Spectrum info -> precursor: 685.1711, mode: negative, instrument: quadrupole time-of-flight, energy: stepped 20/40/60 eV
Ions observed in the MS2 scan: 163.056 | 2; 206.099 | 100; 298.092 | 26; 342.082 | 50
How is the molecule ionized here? [2M-H]-
Based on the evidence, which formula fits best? C15H18FNO5S
Proposed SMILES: CC(CC(=O)N1CCS(=O)(=O)CC1C(=O)O)c1ccc(F)cc1
Record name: 4-[3-(4-fluorophenyl)butanoyl]-1,1-dioxo-1lambda6-thiomorpholine-3-carboxylic acid
